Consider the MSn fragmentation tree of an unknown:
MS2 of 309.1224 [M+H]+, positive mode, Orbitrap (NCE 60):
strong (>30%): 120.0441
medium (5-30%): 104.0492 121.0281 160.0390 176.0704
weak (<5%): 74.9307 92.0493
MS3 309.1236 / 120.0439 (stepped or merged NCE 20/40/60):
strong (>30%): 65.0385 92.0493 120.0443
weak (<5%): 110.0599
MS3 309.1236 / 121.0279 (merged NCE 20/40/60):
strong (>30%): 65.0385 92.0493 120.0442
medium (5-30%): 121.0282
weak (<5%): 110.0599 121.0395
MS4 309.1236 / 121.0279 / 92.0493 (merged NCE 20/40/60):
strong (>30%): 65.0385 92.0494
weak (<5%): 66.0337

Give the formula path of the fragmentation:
C18H17N2O3+, minus C11H11NO2 gives C7H6NO+
1. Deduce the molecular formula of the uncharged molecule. C18H16N2O3
2. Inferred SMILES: C(C)C(=O)Nc1ccc(-c2nc3c(C)cccc3c(=O)o2)cc1
3. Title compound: N-[4-(8-methyl-4-oxo-4H-3,1-benzoxazin-2-yl)phenyl]propanamide
